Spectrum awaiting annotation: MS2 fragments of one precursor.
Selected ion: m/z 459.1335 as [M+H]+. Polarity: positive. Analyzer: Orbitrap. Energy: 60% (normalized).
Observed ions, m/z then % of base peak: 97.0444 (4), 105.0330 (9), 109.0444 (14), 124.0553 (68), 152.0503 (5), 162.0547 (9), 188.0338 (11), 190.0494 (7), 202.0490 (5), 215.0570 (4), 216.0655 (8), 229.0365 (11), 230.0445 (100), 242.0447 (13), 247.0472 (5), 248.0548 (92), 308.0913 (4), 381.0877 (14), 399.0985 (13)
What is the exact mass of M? 458.1278. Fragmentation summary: 381.0877 C20H14FN2O5+, 242.0447 C13H8NO4+, 230.0445 C12H8NO4+, 229.0365 C12H7NO4+, 216.0655 C12H10NO3+, 124.0553 C7H7FN+, 109.0444 C7H6F+, 105.0330 C7H5O+. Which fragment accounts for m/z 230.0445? C12H8NO4+. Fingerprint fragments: 109.0444 = fluorobenzyl; 105.0330 = benzoyl. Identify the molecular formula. C26H19FN2O5. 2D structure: O=C(Cn1cc(C(=O)c2ccccc2)c(=O)c2cc3c(cc21)OCCO3)Nc1ccc(F)cc1.
